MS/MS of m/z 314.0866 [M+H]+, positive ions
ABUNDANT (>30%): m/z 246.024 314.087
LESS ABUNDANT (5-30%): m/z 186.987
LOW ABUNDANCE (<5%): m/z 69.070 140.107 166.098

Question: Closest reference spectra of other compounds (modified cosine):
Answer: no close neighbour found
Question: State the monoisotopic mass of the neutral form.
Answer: 313.0790
Question: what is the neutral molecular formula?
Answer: C13H20BrN3O
Question: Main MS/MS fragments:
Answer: 246.024 C8H13BrN3O+, 186.987 C6H8BrN2+
Question: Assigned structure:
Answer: n1c(C)c(Br)c(C)n1CC(=O)N(C)C1CCCC1
Question: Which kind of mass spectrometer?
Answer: Orbitrap ID-X
Question: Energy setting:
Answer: NCE 20
